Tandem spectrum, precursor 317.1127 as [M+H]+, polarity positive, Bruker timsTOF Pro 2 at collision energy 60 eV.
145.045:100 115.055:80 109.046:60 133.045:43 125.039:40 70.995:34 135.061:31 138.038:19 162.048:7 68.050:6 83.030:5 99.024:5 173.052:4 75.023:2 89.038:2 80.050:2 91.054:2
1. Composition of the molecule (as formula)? C17H17FN2OS
2. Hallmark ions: 109.046 = fluorobenzyl, 91.054 = benzyl/tropylium
3. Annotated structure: O=C(NCc1csc(C2CC2)n1)C1CC1c1cccc(F)c1
